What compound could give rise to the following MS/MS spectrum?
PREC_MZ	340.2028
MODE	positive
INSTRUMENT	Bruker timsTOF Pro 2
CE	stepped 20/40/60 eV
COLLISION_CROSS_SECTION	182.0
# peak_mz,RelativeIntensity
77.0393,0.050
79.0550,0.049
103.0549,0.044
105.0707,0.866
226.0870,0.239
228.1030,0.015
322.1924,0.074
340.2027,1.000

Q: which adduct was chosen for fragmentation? [M+H]+. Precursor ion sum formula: C20H26N3O2+. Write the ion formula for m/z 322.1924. C20H24N3O+. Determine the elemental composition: C20H25N3O2. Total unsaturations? 10. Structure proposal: CNCC1CCN(C(=O)c2cccn(Cc3cccc(C)c3)c2=O)C1.
